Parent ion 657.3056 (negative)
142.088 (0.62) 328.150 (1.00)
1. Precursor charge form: [2M-H]-
2. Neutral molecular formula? C15H21F2N3O3
3. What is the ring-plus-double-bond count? 6
4. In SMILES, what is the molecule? Cc1nn(C(F)F)c(C)c1CC(=O)NC1(C(=O)O)CCCCC1
5. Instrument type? Bruker timsTOF Pro 2
6. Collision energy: stepped 20/40/60 eV
7. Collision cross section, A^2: 248.7
